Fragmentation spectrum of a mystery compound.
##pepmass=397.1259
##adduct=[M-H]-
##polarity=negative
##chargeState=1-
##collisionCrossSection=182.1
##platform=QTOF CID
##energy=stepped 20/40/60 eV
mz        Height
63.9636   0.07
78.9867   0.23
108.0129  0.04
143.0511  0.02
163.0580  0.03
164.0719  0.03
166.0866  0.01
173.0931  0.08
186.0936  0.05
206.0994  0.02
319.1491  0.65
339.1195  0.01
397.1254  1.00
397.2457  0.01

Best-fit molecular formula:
C15H24F2N2O6S
Molecular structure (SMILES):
CS(=O)(=O)N(CC(=O)O)CC1CN(C(=O)C2CCC(F)(F)CC2)CCO1
